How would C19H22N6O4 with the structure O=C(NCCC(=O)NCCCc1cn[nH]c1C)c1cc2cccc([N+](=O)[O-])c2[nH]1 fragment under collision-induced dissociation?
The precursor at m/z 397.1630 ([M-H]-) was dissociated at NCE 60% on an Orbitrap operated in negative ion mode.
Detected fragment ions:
[161.036/100 [C8H5N2O2-]  131.038/64 [C8H5NO-]  41.998/42 [CNO-]  115.043/3 [C8H5N-]  204.042/2 [C9H6N3O3-]]
